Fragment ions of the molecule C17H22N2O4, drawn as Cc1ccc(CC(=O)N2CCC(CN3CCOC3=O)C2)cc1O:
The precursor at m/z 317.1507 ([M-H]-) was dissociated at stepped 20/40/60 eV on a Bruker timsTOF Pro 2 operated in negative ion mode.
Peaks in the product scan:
LARGE [over 30%]: 273.1614 / 317.1506. MEDIUM [5 to 30%]: 121.0656 / 147.0450. SMALL [up to 5%]: 216.1030 / 230.1189.
CCS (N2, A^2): 170.9
